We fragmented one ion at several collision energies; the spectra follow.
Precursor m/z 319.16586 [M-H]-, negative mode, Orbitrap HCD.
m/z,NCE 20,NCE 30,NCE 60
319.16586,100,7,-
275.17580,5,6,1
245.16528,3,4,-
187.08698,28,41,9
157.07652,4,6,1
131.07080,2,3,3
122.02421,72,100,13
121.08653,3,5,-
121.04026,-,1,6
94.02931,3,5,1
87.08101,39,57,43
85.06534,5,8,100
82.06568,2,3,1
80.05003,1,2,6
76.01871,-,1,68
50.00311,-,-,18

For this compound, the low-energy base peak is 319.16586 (C17H23N2O4-) and the high-energy base peak is 85.06534 (C5H9O-).
Q: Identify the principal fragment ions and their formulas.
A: 187.08698 C11H11N2O-, 122.02421 C6H4NO2-, 87.08101 C5H11O-, 85.06534 C5H9O-, 76.01871 C5H2N-, 50.00311 C3N-
Q: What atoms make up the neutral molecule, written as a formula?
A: C17H24N2O4
Q: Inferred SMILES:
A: CC(C)CCOC1CCN(C(=O)c2ccc(C(=O)O)cn2)CC1
